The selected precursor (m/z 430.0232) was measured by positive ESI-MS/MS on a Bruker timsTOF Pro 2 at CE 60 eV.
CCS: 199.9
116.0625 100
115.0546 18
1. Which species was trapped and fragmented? [M+H]+
2. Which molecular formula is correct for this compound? C19H16BrN3O2S
3. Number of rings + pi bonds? 13
4. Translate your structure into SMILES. CC(=O)Nc1ccc2nc(NC(=O)C3(c4ccc(Br)cc4)CC3)sc2c1
5. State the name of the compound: 1-(4-bromophenyl)-N-(6-acetamido-1,3-benzothiazol-2-yl)cyclopropane-1-carboxamide
